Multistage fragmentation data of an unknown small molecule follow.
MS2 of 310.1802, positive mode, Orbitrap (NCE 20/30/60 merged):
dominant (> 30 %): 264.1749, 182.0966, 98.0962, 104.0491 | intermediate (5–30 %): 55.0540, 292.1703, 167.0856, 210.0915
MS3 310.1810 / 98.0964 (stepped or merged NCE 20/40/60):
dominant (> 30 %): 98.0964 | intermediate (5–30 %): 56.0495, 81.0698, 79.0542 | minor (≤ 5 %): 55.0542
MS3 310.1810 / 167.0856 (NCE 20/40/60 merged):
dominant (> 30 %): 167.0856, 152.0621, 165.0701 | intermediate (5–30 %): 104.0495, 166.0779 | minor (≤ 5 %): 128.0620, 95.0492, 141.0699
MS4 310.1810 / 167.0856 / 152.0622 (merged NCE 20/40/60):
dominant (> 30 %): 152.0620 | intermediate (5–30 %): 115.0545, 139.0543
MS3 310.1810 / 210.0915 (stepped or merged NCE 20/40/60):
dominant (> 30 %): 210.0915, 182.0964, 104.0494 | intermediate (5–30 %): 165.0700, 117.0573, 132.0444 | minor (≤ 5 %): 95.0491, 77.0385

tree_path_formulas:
C20H24NO2+, minus C14H12O2 gives C6H12N+
C20H24NO2+, minus C7H13NO2 gives C13H11+, minus CH3 gives C12H8+
C20H24NO2+, minus C6H12O gives C14H12NO+
{"adduct": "[M+H]+", "formula": "C20H23NO2", "smiles": "O=C(NC1CCCCC1)C(O)(c1ccccc1)c1ccccc1", "name": "Benzenamine, N-cyclohexyl-alpha-hydroxy-alpha-phenyl-"}
